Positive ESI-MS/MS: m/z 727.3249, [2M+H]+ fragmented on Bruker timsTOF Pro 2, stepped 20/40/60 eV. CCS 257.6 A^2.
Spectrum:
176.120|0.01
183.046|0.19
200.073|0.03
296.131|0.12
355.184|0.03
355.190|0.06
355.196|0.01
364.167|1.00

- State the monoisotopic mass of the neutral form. 363.1594
- MolecularFormula: C18H22FN3O4
- Substructure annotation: amide, alcohol, methoxy, benzene ring, imidazole, aryl fluoride
- Proposed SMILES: COc1ccc(F)c(C(=O)NC2CC(Cn3ccnc3)CC2O)c1OC
